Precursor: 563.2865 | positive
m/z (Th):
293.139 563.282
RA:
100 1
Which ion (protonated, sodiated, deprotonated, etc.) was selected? [2M+Na]+. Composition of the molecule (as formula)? C15H18N4O. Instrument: Bruker timsTOF Pro 2. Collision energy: 20 eV. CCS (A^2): 273.1.
